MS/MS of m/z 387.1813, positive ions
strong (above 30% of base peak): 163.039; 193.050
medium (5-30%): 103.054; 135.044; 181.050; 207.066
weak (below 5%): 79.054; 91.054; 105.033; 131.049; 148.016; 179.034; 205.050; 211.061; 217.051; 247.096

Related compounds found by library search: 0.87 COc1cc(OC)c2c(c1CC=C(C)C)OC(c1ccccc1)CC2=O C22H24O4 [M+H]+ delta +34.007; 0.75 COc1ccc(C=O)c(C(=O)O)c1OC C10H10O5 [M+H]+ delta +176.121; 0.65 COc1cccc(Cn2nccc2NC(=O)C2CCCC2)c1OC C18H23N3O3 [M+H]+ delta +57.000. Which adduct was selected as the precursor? [M+H]+. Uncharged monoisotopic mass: 386.1729. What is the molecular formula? C22H26O6. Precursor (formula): C22H27O6+. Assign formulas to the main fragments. 193.050 C10H9O4+, 163.039 C9H7O3+, 135.044 C8H7O2+. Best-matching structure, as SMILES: O1c2c(CC(O)C(C)(C)O)c(OC)cc(OC)c2C(=O)CC1c1ccccc1. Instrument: Orbitrap ID-X. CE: NCE 60%.
